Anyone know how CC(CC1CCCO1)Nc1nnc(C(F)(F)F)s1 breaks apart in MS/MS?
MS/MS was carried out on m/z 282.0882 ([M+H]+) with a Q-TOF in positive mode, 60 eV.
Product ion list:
{"MZ": [68.996, 71.050, 86.007, 91.011, 111.017, 152.973, 170.000, 196.016],
 "ab": [49, 74, 100, 47, 79, 63, 66, 36]}
Collision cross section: 155.8
